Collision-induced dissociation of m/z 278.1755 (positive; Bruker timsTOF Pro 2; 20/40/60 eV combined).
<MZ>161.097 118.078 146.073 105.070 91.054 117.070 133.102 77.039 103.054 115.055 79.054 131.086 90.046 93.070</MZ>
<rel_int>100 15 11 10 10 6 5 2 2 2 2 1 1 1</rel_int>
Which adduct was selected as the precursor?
[M+H]+
Mass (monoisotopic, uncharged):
277.1678
Which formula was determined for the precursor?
C16H24NO3+
Fragmentation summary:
161.097 C11H13O+, 146.073 C10H10O+, 118.078 C9H10+
Annotation, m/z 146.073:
C10H10O+
The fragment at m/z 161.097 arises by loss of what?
C5H11NO2
Indicative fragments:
77.039 = phenyl
Formula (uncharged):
C16H23NO3
Total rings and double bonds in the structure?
6
Substructure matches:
carboxylic acid; amide; benzene ring
Putative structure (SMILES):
CC(C)C(NC(=O)c1ccc(C(C)(C)C)cc1)C(=O)O
